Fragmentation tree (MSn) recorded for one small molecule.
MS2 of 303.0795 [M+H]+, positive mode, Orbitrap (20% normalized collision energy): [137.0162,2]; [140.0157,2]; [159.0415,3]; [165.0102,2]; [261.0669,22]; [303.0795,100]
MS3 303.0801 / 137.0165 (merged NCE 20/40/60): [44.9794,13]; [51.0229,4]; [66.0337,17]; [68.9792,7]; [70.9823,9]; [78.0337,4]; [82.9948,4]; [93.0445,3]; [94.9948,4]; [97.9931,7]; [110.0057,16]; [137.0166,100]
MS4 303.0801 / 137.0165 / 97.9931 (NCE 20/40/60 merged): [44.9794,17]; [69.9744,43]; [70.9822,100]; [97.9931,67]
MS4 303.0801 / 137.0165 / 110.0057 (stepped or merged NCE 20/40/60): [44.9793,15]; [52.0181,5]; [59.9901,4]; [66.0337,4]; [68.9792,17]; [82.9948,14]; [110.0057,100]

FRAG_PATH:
C15H15N2O3S+, minus C9H10O3 gives C6H5N2S+, minus C3H3 gives C3H2N2S+
C15H15N2O3S+, minus C9H10O3 gives C6H5N2S+, minus CHN gives C5H4NS+
{"formula": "C15H14N2O3S", "smiles": "COc1ccc(Nc2nc(-c3ccoc3)cs2)c(OC)c1"}
